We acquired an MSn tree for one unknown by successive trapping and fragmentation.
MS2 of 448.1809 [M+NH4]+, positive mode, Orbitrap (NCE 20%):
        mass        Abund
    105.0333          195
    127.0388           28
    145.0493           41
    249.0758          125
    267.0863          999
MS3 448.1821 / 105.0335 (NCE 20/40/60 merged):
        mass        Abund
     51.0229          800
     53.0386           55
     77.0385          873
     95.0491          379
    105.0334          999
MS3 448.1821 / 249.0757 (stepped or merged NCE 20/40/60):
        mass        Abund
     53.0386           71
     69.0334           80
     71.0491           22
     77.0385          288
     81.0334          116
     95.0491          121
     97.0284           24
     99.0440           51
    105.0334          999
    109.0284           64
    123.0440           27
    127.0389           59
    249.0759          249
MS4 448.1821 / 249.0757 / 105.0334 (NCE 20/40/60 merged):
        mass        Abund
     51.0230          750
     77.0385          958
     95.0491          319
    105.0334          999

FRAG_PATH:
C19H30NO11+, minus C12H25NO10 gives C7H5O+
C19H30NO11+, minus C6H17NO6 gives C13H13O5+, minus C6H8O4 gives C7H5O+
Question: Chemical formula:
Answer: C19H26O11
Question: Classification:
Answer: Organooxygen compounds / Carbohydrates and carbohydrate conjugates
Question: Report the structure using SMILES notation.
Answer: O=C(OCC1OC(OC2COC(CO)C(O)C2O)C(O)C(O)C1O)c1ccccc1
